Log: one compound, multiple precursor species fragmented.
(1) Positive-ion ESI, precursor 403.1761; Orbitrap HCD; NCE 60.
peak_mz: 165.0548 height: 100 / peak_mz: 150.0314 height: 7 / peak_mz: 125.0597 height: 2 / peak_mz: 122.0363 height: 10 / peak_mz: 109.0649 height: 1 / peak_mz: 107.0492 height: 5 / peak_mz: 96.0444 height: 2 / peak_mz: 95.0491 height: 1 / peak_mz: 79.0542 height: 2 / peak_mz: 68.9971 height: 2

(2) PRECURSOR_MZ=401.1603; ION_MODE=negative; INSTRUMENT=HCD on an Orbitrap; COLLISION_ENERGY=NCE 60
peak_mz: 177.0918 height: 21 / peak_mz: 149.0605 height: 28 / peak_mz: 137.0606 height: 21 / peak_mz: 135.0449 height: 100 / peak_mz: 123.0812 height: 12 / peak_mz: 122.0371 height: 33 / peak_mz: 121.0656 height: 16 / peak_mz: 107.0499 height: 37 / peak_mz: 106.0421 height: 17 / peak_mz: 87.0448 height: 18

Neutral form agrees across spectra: 402.1688 from 403.1761 as [M+H]+, 402.1676 from 401.1603 as [M-H]-.
formula: C22H26O7
fragments: from the [M-H]- precursor, 177.0918 C11H13O2-; 149.0605 C9H9O2-; 135.0449 C8H7O2-; 122.0371 C7H6O2-; 107.0499 C7H7O-
class: Organoheterocyclic compounds > Azaphilones
smiles: C1(C)(OC(=O)c2c(C)cc(OC)cc2O)C(=O)C2=C(C=C(CCC)OC2)CC1O
